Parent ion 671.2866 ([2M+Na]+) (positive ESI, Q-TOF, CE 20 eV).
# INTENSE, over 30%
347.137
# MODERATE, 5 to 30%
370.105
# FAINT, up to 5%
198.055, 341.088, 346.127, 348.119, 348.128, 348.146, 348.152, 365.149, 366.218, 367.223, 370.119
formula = C19H20N2O3
smiles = c1cc(O)c2c(c1)CCCN2C(=O)CNC(=O)c1ccccc1C
